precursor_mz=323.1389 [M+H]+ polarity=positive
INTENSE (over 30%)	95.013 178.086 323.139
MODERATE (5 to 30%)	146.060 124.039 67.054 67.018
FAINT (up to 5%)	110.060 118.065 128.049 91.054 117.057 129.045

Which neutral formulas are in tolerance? C19H18N2O3 (-0.4 ppm), C16H22ClF3O (+1.5 ppm), C11H22N4O5S (+1.7 ppm), C14H21F3N2OS (-3.2 ppm), C14H18F4N2O2 (+3.7 ppm); 23 CHNOPSFCl formulas within 5 ppm
What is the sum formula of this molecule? C19H18N2O3
Label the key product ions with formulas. 178.086 C10H12NO2+; 146.060 C9H8NO+; 124.039 C6H6NO2+; 95.013 C5H3O2+; 67.054 C5H7+
Ring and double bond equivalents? 12
In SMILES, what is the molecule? O=C(c1ccoc1)N1CCC(Oc2cccc3cccnc23)CC1
MS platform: Orbitrap ID-X, MSn scans merged into one pseudo-MS2
CE: NCE 20/30/40/60 merged
